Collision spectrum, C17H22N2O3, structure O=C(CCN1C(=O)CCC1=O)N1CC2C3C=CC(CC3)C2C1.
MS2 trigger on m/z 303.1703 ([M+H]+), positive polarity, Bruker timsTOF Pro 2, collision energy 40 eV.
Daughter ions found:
# strong
150.1281 [C10H16N+], 154.0503 [C7H8NO3+]
# medium
112.0395 [C5H6NO2+], 121.1010 [C9H13+], 126.0552 [C6H8NO2+], 204.1393 [C13H18NO+], 303.1701 [C17H23N2O3+]
